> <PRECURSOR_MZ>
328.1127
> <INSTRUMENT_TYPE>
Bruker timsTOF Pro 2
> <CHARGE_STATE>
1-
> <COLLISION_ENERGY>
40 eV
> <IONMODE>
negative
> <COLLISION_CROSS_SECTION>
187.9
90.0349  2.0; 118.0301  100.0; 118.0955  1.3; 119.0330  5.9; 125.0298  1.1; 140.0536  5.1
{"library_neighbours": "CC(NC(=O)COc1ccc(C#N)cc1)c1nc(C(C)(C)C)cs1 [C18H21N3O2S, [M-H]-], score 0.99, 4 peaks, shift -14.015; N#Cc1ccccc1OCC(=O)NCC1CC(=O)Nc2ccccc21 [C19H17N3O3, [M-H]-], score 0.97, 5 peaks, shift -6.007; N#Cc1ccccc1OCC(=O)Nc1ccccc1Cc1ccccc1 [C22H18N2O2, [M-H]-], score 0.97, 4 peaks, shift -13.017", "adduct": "[M-H]-", "neutral_mass": "329.1198", "candidate_formulas": "C17H19N3O2S (+0.5 ppm), C10H22ClFN5O2P (+4.9 ppm), C19H20ClNO2 (+5.2 ppm); 54 CHNOPSFCl formulas within 10 ppm", "formula": "C17H19N3O2S", "precursor_ion": "C17H18N3O2S-", "fragments": "140.0536 C7H10NS-, 118.0301 C7H4NO-", "smiles": "CC(C)(C)c1csc(CNC(=O)COc2ccccc2C#N)n1"}
